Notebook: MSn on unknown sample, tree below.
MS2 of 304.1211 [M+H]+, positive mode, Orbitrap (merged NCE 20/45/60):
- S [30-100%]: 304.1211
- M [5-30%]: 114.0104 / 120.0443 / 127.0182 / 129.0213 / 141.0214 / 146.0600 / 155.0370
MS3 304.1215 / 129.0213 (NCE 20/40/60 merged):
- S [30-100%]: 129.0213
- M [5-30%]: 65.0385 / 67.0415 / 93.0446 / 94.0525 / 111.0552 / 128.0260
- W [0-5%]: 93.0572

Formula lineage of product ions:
C16H19ClN3O+, minus C11H13NO gives C5H6ClN2+
Empirical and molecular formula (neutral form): C16H18ClN3O
SMILES: COc1ccccc1N1CCN(c2ccncc2Cl)CC1
